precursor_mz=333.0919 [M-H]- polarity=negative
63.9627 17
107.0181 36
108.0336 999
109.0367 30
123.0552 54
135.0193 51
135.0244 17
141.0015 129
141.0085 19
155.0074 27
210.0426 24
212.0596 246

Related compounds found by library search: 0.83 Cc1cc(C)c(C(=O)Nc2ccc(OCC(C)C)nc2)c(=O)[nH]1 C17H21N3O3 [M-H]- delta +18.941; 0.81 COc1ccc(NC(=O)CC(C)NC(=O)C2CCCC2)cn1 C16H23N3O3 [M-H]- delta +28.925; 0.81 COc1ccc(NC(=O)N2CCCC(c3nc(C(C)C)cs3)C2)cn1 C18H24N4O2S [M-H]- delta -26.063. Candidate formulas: C24H14O2 (-0.6 ppm), C12H21ClF2O6 (-0.9 ppm), C16H18N2O4S (+1.3 ppm), C9H15FN8O3S (+6.0 ppm); 85 CHNOPSFCl formulas within 10 ppm. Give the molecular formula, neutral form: C16H18N2O4S. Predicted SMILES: COc1ccc(NC(=O)c2ccccc2S(=O)(=O)C(C)C)cn1. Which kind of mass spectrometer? Bruker timsTOF Pro 2. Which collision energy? 40 eV. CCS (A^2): 178.1.
